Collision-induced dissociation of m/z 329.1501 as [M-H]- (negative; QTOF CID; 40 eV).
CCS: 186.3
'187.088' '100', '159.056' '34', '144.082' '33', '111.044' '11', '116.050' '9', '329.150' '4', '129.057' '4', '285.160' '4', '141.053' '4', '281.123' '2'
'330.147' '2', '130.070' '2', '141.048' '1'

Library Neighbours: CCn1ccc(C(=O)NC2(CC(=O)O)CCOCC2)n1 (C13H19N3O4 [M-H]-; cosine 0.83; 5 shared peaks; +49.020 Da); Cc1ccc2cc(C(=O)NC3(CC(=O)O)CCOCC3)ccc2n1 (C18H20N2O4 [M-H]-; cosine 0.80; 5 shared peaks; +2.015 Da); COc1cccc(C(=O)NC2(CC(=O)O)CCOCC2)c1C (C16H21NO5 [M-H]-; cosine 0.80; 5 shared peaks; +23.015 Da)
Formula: C18H22N2O4
Groups: carboxylic acid, amide, benzene ring, indole
Smiles: CCn1cc(C(=O)NC2(CC(=O)O)CCOCC2)c2ccccc21
